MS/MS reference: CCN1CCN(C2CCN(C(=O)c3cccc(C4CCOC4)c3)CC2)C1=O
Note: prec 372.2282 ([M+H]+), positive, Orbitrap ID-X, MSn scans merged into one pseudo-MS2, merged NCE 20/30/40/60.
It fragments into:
# strong (>30%)
175.075 [C11H11O2+] 119.049 [C8H7O+] 91.054 [C7H7+] 65.039 [C5H5+]
# medium (5-30%)
372.228 [C21H30N3O3+] 258.149 [C16H20NO2+] 212.165 128.062 [C10H8+] 115.054 [C9H7+] 71.049 [C4H7O+]
# weak (<5%)
63.023 [C5H3+] 51.023 [C4H3+]
